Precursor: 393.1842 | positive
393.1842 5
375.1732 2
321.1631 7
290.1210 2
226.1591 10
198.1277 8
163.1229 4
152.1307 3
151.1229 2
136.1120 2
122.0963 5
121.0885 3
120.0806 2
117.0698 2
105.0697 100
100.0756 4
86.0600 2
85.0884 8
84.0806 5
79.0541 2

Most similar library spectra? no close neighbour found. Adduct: [M+H]+. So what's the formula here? C20H28N2O4S. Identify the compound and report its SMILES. CC1OC2(CC3CCC(C2)N3S(=O)(=O)CCc2ccccc2)CN(C)C1=O. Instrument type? Orbitrap ID-X. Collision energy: 45% (normalized).
